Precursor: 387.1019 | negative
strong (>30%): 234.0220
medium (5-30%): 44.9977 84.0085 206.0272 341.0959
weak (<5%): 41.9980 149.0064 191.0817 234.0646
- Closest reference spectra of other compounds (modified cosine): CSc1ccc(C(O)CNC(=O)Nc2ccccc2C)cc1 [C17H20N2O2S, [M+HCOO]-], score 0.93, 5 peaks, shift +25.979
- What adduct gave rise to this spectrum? [M+HCOO]-
- Which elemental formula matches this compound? C18H18N2O3S
- formula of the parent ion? C19H19N2O5S-
- Assign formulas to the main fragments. 341.0959 C18H17N2O3S-; 234.0220 C11H8NO3S-; 206.0272 C10H8NO2S-; 84.0085 C3H2NO2-
- Fingerprint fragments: 41.9980 = cyanate
- Elucidated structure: Cc1ccccc1NC(=O)NCC(O)c1ccc(-c2ccco2)s1
- Instrument: Orbitrap ID-X
- Energy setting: NCE 20
